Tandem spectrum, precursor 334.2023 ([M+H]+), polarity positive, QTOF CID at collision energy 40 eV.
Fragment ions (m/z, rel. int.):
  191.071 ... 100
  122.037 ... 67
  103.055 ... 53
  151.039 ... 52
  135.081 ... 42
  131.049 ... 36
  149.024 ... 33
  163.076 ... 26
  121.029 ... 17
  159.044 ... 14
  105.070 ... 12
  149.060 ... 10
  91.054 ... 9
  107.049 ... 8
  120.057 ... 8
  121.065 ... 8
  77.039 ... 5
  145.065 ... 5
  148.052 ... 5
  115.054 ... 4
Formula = C19H27NO4
Smiles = C=CCOc1ccc(C(=O)N2CCCC(COC)CC2)cc1OC
